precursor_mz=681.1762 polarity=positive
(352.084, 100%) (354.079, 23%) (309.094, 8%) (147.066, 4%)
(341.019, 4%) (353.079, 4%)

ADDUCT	[2M+Na]+
NEUTRAL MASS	329.0931
FORMULA	C17H16ClN3O2
INSTRUMENT	Bruker timsTOF Pro 2
COLLISION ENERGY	60 eV
CCS	238.4
